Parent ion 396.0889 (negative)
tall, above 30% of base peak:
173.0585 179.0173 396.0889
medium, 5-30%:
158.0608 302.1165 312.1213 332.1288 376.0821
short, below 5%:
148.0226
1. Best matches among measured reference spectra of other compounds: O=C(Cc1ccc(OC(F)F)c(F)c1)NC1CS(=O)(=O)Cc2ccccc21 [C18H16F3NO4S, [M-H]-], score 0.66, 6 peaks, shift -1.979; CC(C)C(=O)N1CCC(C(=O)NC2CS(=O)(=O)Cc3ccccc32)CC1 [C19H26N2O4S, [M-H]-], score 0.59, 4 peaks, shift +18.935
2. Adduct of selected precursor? [M-H]-
3. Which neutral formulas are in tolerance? C19H18F3NO3S (+0.6 ppm), C15H17F2N7S2 (+1.7 ppm), C13H14F2N9O2P (-3.6 ppm), C15H18F3NO8 (-5.7 ppm); 173 CHNOPSFCl formulas within 10 ppm
4. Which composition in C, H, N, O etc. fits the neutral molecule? C19H18F3NO3S
5. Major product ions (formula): 376.0821 C19H16F2NO3S-, 332.1288 C19H17F3NO-, 302.1165 C18H15F3N-, 179.0173 C9H7O2S-, 173.0585 C9H8F3-, 158.0608 C10H8NO-, 148.0226 C8H6NS-
6. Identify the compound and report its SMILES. C1C(NC(=O)Cc2cccc(CC(F)(F)F)c2)c2ccccc2CS1(=O)=O
7. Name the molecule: N-(2,2-dioxo-3,4-dihydro-1H-2lambda6-benzothiopyran-4-yl)-2-[3-(2,2,2-trifluoroethyl)phenyl]acetamide
8. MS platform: Bruker timsTOF Pro 2
9. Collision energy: 20 eV
10. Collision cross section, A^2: 190.1
